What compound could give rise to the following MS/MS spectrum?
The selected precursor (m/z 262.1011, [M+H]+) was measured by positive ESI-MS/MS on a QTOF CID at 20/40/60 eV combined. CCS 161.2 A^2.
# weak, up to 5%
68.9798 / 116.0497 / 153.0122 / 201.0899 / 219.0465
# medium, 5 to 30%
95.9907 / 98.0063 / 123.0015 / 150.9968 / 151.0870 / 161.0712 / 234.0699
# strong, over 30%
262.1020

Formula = C13H15N3OS
Smiles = O=C(c1csc2cncn12)N1CCCC12CCC2
Name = 5-{imidazo[4,3-b][1,3]thiazole-3-carbonyl}-5-azaspiro[3.4]octane
